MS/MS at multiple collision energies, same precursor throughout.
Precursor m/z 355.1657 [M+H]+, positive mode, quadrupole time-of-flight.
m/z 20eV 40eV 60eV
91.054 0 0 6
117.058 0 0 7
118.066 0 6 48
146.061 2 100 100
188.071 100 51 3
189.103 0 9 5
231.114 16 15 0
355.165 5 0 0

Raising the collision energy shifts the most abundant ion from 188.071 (C11H10NO2+) to 146.061 (C9H8NO+).
Molecular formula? C20H22N2O4. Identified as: 1-acetyl-N-[2-(2-methoxyphenoxy)ethyl]-2,3-dihydro-1H-indole-5-carboxamide. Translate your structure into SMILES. COc1ccccc1OCCNC(=O)c1ccc2c(c1)CCN2C(C)=O.
